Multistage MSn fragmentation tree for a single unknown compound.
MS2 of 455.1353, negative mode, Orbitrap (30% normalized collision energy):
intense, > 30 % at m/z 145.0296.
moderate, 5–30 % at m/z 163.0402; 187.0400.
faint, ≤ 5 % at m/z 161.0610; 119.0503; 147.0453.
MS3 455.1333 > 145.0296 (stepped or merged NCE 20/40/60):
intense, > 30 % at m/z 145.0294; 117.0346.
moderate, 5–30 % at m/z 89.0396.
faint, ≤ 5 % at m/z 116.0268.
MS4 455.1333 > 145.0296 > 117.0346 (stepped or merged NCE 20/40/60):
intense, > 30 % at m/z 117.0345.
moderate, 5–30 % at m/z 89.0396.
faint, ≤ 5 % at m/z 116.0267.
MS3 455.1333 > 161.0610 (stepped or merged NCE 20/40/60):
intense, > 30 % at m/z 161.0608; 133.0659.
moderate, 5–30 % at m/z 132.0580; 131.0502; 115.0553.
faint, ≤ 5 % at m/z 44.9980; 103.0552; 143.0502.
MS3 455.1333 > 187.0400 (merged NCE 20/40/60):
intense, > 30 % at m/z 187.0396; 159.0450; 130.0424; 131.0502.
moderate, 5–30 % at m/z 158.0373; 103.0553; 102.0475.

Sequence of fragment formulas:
C24H23O9- -(C15H18O7)-> C9H5O2- -(CO)-> C8H5O-
C24H23O9- -(C14H14O7)-> C10H9O2-
C24H23O9- -(C13H16O6)-> C11H7O3-
ADDUCT	[M-H]-
FORMULA	C24H24O9
SMILES	O=C(C=Cc1ccc(O)cc1)OCC1OC(OC(=O)C=Cc2ccccc2)C(O)C(O)C1O
NAME	1-O-Cinnamoyl-6-O-p-coumaroyl-b-D-glucopyranose
